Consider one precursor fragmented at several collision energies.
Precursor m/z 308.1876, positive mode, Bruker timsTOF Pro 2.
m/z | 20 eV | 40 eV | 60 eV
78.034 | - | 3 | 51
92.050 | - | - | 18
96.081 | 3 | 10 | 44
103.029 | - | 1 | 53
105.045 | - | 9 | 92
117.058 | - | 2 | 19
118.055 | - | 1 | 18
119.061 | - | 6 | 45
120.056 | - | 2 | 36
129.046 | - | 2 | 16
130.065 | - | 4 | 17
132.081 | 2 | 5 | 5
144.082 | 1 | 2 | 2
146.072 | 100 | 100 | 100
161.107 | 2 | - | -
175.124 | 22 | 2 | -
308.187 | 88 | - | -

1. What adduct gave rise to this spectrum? [M+H]+
2. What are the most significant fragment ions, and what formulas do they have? 175.124 C11H15N2+, 146.072 C8H8N3+, 130.065 C9H8N+, 129.046 C8H5N2+, 120.056 C6H6N3+, 119.061 C7H7N2+, 117.058 C8H7N+, 105.045 C6H5N2+
3. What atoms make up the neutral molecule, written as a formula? C18H21N5
4. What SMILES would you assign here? CN(CC1CCN(C)C1c1cccnc1)c1ncccc1C#N
